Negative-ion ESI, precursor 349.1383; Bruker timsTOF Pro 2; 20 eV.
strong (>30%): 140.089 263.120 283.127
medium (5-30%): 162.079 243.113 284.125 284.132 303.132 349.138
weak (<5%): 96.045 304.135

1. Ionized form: [M+HCOO]-
2. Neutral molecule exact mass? 304.1399
3. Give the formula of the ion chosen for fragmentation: C15H20F3N2O4-
4. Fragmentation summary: 303.132 C14H18F3N2O2-, 283.127 C14H17F2N2O2-, 263.120 C14H16FN2O2-, 243.113 C14H15N2O2-, 140.089 C8H11FN-
5. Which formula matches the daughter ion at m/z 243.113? C14H15N2O2-
6. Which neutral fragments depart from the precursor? CH2O2 (formic acid from the adduct) to 303.132
7. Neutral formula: C14H19F3N2O2
8. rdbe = 5
9. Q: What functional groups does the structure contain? urea; furan; trifluoromethyl
10. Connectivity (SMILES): C1CCC(CC(F)(F)F)C(NC(=O)NCc2ccco2)C1
